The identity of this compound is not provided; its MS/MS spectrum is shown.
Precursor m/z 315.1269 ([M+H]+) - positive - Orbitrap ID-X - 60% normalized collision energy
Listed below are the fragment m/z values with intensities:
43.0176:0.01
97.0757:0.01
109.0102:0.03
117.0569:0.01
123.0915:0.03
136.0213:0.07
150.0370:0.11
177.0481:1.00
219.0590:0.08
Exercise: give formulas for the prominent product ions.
219.0590 C11H11N2OS+; 177.0481 C9H9N2S+; 136.0213 C7H6NS+
Product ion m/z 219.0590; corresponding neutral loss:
C5H8N2
Formula:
C16H18N4OS
Molecular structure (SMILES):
CC(=O)N(CCn1nc(C)cc1C)c1nc2ccccc2s1
